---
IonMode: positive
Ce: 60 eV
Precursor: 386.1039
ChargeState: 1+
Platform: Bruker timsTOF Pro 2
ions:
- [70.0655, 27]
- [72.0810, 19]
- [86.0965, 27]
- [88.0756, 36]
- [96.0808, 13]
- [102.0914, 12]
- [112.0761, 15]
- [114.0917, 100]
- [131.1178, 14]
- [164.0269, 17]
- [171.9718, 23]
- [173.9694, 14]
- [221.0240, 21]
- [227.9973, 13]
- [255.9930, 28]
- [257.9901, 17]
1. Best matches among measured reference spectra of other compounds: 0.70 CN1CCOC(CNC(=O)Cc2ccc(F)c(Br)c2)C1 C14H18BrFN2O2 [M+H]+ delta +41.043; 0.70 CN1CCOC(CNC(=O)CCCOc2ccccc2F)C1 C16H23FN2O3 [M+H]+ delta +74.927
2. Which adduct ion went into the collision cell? [M+H]+
3. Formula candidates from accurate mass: C10H21Cl2N9OS (-0.2 ppm), C17H21Cl2N3O3 (+1.6 ppm), C14H25Cl2N3O3S (-7.1 ppm), C15H20ClF4N3S (-9.4 ppm); 145 CHNOPSFCl formulas within 10 ppm
4. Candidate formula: C17H21Cl2N3O3
5. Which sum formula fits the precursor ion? C17H22Cl2N3O3+
6. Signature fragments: 70.0655 = pyrrolinium (proline/pyrrolidine immonium)
7. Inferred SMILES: CN1CCOC(CNC(=O)C2CCN(c3ccc(Cl)c(Cl)c3)C2=O)C1
